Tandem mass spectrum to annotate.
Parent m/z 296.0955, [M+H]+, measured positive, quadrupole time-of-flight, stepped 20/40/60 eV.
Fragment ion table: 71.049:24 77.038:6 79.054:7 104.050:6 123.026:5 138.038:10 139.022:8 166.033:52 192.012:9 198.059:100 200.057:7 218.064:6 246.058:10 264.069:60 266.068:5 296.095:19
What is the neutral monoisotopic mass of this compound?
295.0878
Parent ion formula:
C14H18NO4S+
Note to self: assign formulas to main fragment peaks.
264.069 C13H14NO3S+; 198.059 C9H12NO2S+; 166.033 C8H8NOS+; 138.038 C7H8NS+; 71.049 C4H7O+
Observed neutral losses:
CH4O (methanol) to 264.069
What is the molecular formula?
C14H17NO4S
Degrees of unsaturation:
7
List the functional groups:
ester, amide, methoxy, thiophene
Give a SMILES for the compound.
COC(=O)c1c(NC(=O)C2CCCO2)sc2c1CCC2
